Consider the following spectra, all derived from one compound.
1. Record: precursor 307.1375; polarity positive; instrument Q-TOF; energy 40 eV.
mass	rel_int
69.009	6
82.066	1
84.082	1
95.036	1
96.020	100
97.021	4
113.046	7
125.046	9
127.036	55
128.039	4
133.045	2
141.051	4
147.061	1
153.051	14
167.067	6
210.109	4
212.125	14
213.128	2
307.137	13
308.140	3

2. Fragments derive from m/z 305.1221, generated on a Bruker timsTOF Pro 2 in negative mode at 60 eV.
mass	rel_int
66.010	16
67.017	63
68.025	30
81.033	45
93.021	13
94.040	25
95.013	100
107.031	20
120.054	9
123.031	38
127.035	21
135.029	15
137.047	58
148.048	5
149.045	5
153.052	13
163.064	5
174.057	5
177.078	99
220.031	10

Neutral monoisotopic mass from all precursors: 306.1302 from 307.1375 as [M+H]+; 306.1294 from 305.1221 as [M-H]-.
{"formula": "C15H16F2N4O", "fragments": "from the [M+H]+ precursor, 212.125 C12H16F2N+, 153.051 C9H7F2+, 127.036 C7H5F2+, 125.046 C4H5N4O+, 96.020 C3H2N3O+", "smiles": "O=C(c1nc[nH]n1)N1CCC(Cc2ccc(F)c(F)c2)CC1"}
